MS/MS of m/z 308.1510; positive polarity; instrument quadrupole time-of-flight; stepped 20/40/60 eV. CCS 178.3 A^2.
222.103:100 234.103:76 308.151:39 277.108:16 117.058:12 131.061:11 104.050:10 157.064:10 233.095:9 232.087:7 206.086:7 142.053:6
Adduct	[M+H]+
Candidate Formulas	C17H17N5O (+1.3 ppm), C11H19F2N5O3 (-6.1 ppm), C12H23FN3O3P (-7.8 ppm), C10H22N5O4P (+9.1 ppm), C8H20F3N5O4 (-9.8 ppm); 25 CHNOPSFCl formulas within 10 ppm
Formula	C17H17N5O
Smiles	CNC(=O)NCc1cn(-c2ccccc2)nc1-c1ccncc1
